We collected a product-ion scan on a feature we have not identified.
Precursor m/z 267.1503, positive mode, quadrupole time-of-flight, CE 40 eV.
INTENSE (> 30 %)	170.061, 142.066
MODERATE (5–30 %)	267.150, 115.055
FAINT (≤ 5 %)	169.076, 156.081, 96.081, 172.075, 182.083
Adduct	[M+H-H2O]+
Formula	C17H20N2O2
Name	[1-(2-methylquinoline-8-carbonyl)piperidin-2-yl]methanol
Smiles	Cc1ccc2cccc(C(=O)N3CCCCC3CO)c2n1
